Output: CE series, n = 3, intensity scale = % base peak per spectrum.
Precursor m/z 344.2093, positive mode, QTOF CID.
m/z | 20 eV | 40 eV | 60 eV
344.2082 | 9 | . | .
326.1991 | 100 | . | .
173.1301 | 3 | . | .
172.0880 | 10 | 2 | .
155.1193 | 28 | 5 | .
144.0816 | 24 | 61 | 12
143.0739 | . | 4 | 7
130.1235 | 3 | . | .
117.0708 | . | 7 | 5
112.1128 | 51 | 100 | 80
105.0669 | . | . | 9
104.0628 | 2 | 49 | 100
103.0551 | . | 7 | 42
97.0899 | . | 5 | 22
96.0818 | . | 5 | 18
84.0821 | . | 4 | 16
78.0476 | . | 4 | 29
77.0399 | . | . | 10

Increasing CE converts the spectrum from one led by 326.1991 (C18H24N5O+) to one led by 104.0628 (C8H8+).
{"adduct": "[M+H]+", "formula": "C18H25N5O2", "smiles": "CC(NC(=O)N1CCCC1C(C)(C)O)c1ccc(-n2ccnn2)cc1"}
